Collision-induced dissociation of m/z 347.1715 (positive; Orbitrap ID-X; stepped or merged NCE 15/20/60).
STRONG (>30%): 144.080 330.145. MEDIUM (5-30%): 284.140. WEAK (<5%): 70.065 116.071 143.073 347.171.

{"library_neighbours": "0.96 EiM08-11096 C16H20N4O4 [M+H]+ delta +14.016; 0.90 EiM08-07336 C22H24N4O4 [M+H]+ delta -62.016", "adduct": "[M+H]+", "candidate_formulas": "C17H22N4O4 (+0.3 ppm), C12H25F3N4O2S (-2.3 ppm), C10H19F5N8 (-3.1 ppm), C13H29F2N2O2PS (-3.8 ppm); 30 CHNOPSFCl formulas within 5 ppm", "formula": "C17H22N4O4", "fragments": "330.145 C17H20N3O4+, 284.140 C16H18N3O2+, 144.080 C10H10N+, 70.065 C4H8N+", "class": "Amino acids, peptides, and analogues", "smiles": "C(=O)(Cn1ccc2c(C)cccc21)NC(CCCNC(N)=O)C(=O)O"}
